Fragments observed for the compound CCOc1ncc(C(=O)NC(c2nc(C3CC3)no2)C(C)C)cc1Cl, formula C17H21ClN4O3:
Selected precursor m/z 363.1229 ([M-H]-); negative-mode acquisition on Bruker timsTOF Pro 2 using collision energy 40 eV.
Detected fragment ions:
Faint [0-5%]: m/z 159.0570,187.0519 [C10H7N2O2-]
Moderate [5-30%]: m/z 136.0516 [C6H6N3O-],139.0512,156.0228 [C7H7ClNO-],188.0595,189.0667 [C10H9N2O2-],202.0751,209.0126 [C9H6ClN2O2-],210.0199
Intense [30-100%]: m/z 127.9909 [C5H3ClNO-],180.9811 [C7H2ClN2O2-]
CCS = 196.9
